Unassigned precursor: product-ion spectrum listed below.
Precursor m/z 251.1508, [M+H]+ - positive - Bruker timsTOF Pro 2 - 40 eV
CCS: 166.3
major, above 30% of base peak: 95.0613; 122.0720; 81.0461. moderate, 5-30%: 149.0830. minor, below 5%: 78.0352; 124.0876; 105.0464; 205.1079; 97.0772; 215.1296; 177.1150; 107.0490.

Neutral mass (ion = [M+H]+): 251.1508 - 1.0073 = 250.1435 Da.
Got 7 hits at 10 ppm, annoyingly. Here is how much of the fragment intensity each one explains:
C12H18N4O2 +2.2 ppm, 99%
C9H19FN4O3 -2.4 ppm, 98%
C10H23N2O3P -4.4 ppm, 98%
Formula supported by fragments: C12H18N4O2, +2.2 ppm, RDBE 6.
Top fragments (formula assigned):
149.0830 C7H9N4+, loss of C5H10O2
122.0720 C6H8N3+, loss of C6H11NO2
95.0613 C5H7N2+, loss of C7H12N2O2
78.0352 C5H4N+, loss of C7H15N3O2
Identified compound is N-[(1-hydroxycyclobutyl)methyl]-6-methyl-2-(methylamino)pyrimidine-4-carboxamide; C12H18N4O2; CNc1nc(C)cc(C(=O)NCC2(O)CCC2)n1
